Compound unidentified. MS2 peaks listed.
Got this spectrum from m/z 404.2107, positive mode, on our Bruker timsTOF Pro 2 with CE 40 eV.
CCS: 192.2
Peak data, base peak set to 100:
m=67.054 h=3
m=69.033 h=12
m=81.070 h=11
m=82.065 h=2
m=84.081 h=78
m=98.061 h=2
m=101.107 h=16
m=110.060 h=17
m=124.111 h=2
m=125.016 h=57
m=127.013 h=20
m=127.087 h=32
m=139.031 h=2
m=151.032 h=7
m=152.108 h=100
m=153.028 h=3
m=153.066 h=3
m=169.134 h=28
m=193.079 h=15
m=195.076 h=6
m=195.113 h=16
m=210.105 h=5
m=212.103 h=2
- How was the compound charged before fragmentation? [M+H]+
- Neutral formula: C22H30ClN3O2
- 2D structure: O=C(NCC1(c2cccc(Cl)c2)CCCC1)NC1CCN(C(=O)C2CC2)CC1
